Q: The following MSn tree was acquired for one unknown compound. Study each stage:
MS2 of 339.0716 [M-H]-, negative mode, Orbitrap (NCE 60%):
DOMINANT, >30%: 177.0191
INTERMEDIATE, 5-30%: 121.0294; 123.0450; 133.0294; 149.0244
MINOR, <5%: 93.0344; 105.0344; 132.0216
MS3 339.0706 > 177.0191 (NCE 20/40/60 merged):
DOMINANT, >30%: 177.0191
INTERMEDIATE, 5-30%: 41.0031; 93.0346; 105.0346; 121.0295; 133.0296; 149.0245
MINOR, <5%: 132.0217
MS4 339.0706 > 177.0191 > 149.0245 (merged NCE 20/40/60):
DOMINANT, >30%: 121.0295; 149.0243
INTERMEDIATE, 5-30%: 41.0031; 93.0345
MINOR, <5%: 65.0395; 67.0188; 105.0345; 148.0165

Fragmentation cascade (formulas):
C15H15O9- -(C6H10O5)-> C9H5O4- -(CO)-> C8H5O3-
State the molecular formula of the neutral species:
C15H16O9
Compound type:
Coumarin glycosides
Assign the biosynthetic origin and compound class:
Shikimates and Phenylpropanoids / Coumarins
Compound:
Daphnetin-8-glucoside
Give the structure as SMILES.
O=c1ccc2ccc(O)c(OC3OC(CO)C(O)C(O)C3O)c2o1
